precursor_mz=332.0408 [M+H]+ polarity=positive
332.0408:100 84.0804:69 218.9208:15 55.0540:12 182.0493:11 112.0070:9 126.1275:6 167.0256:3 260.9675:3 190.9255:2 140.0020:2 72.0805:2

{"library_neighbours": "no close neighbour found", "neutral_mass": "331.0339", "formula": "C14H19BrClNO", "precursor_ion": "C14H20BrClNO+", "fragments": "218.9208 C7H5BrClO+, 182.0493 C10H11ClO+, 167.0256 C9H8ClO+, 126.1275 C8H16N+, 112.0070 C6H5Cl+, 84.0804 C5H10N+, 55.0540 C4H7+", "smiles": "Clc1cc(Br)ccc1OCCCCN1CCCC1", "name": "1-[4-(4-bromo-2-chlorophenoxy)butyl]pyrrolidine", "instrument": "Orbitrap ID-X", "collision_energy": "stepped or merged NCE 20/45/60"}
